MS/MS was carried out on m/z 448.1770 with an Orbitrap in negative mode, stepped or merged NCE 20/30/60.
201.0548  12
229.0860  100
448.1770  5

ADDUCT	[M-H]-
NEUTRAL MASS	449.1838
CANDIDATE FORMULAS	C26H27NO6 (+1.0 ppm), C15H31F3N5O3PS (+1.2 ppm), C18H28F5NO6 (+1.3 ppm), C23H28FNO7 (-1.6 ppm); 91 CHNOPSFCl formulas within 5 ppm
FORMULA	C26H27NO6
CLASS	Amino acids, peptides, and analogues
SMILES	Cc1c(OC(C)C(=O)NC(Cc2ccccc2)C(=O)O)ccc2c3c(c(=O)oc12)CCCC3
